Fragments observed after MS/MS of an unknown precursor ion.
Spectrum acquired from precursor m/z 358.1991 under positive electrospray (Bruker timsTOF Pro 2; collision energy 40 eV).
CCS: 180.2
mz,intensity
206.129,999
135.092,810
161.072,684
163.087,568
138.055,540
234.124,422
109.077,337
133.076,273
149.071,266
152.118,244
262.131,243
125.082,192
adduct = [M+H]+
formula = C17H23N7O2
smiles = CCN1C(=O)CC(C(=O)N2CCn3cnnc3C2)C1c1cnn(C)c1C
